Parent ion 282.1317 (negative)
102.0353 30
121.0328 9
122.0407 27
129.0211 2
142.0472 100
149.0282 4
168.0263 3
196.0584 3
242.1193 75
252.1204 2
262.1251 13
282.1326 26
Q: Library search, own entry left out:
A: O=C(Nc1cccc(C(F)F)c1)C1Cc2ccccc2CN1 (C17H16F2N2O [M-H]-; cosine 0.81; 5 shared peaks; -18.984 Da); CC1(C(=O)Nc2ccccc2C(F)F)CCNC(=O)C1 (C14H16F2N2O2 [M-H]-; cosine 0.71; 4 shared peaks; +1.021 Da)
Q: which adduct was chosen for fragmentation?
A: [M-H]-
Q: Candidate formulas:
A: C18H21NS (-1.7 ppm), C15H19F2NO2 (+2.1 ppm), C15H22FNOS (-5.8 ppm); 17 CHNOPSFCl formulas within 10 ppm
Q: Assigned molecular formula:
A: C15H19F2NO2
Q: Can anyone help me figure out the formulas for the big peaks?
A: 262.1251 C15H17FNO2-, 242.1193 C15H16NO2-, 142.0472 C7H6F2N-, 122.0407 C7H5FN-, 102.0353 C7H4N-
Q: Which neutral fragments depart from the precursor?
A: FH (hydrogen fluoride) to 262.1251
Q: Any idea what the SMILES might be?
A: CC(C(=O)Nc1cccc(C(F)F)c1)C1CCOCC1
Q: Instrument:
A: Bruker timsTOF Pro 2
Q: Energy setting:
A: 40 eV
Q: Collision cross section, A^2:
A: 168.9
